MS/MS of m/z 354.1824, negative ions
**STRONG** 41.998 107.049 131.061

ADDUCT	[M-H]-
CANDIDATE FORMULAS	C20H25N3O3 (+0.2 ppm), C13H31ClN5O2P (-2.0 ppm), C14H31Cl2N5O (-2.5 ppm), C15H26ClN7O (+2.6 ppm), C13H22FN9O2 (+4.6 ppm); 22 CHNOPSFCl formulas within 5 ppm
FORMULA	C20H25N3O3
FRAGMENTS	131.061 C8H7N2-, 41.998 CNO-
DIAGNOSTIC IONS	41.998 = cyanate
SMILES	CC(C)(C)n1nc(C2CCC(=O)C2)cc1NC(=O)OCc1ccccc1
INSTRUMENT	Orbitrap ID-X
COLLISION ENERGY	NCE 60%
